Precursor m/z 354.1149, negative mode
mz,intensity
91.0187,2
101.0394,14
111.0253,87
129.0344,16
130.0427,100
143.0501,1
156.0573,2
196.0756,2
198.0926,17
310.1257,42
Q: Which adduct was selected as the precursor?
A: [M-H]-
Q: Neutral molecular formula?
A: C20H18FNO4
Q: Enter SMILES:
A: O=C(O)c1cc2cc(CN3CCC(Oc4cccc(F)c4)C3)ccc2o1
Q: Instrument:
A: Bruker timsTOF Pro 2
Q: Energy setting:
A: 40 eV
Q: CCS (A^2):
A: 200.3
